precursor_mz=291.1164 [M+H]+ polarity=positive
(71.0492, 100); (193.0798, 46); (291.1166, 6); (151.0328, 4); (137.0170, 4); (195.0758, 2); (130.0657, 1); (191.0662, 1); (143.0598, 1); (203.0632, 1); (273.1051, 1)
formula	C15H18N2O2S
precursor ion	C15H19N2O2S+
smiles	CC1CCc2c(sc(NC(=O)C3CCCO3)c2C#N)C1
instrument	Bruker timsTOF Pro 2
collision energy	stepped 20/40/60 eV
ccs	167.5
